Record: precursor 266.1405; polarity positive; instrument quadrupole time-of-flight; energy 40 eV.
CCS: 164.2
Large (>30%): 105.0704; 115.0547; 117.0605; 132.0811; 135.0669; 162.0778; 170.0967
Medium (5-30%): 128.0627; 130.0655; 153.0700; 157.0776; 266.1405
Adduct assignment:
[M+H]+
Which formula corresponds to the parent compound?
C15H15N5
Best-matching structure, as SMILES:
Cc1nnc2ccc(N3CCc4ccccc4C3)nn12
